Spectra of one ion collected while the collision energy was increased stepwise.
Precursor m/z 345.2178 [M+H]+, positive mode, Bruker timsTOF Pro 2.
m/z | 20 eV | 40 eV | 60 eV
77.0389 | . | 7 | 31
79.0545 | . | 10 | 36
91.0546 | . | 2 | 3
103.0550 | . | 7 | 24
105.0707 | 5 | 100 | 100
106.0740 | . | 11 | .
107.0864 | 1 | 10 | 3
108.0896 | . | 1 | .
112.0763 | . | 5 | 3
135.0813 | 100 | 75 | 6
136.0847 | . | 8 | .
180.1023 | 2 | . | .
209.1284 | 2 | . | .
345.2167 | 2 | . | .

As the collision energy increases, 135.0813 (C9H11O+) gives way to 105.0707 (C8H9+) as the dominant ion.
What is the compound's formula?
C20H28N2O3
Structure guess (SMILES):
COc1ccc(C)cc1CN(C)C(=O)C1CCN(C(=O)C2CC2)CC1
What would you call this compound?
1-cyclopropanecarbonyl-N-[(2-methoxy-5-methylphenyl)methyl]-N-methylpiperidine-4-carboxamide
